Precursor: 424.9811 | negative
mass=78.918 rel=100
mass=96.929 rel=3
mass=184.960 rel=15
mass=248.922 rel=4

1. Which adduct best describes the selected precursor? [M-H]-
2. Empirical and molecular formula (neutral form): C16H15BrN2O5S
3. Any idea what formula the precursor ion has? C16H14BrN2O5S-
4. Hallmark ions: 78.918 = bromide
5. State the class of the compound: Benzenoids > Benzene and substituted derivatives > Sulfanilides
6. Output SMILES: COc1cc2onc(C)c2cc1NS(=O)(=O)c1cc(Br)ccc1OC
7. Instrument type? Orbitrap ID-X
8. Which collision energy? 60% (normalized)
